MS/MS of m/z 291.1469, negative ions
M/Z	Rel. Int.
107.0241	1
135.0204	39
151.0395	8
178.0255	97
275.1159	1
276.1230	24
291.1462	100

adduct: [M-H]-
candidate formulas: C14H20N4O3 (+2.2 ppm), C8H21N8O2P (+5.7 ppm), C13H24O7 (+6.8 ppm); 14 CHNOPSFCl formulas within 10 ppm
formula: C14H20N4O3
fragments: 276.1230 C13H16N4O3-; 178.0255 C7H4N3O3-; 135.0204 C6H3N2O2-
groups: amide, methoxy, primary amine, pyridine
smiles: COc1ncc(NC(=O)C2CCCC(N)C2)cc1C(N)=O
instrument: Bruker timsTOF Pro 2
collision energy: 20/40/60 eV combined
ccs: 176.5
